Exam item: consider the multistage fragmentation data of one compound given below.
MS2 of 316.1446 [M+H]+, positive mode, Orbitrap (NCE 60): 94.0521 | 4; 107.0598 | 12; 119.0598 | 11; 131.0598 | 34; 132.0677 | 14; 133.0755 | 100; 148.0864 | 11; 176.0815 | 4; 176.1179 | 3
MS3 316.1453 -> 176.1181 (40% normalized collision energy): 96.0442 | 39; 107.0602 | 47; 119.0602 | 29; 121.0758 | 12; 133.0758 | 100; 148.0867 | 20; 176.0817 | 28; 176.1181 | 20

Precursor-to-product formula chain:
C17H19FN3O2+ -(C7H5FO2)-> C10H14N3+
{"formula": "C17H18FN3O2", "smiles": "CC(Oc1ccccc1F)C(=O)NC1CN(c2ccccn2)C1", "name": "2-(2-fluorophenoxy)-N-[1-(pyridin-2-yl)azetidin-3-yl]propanamide"}
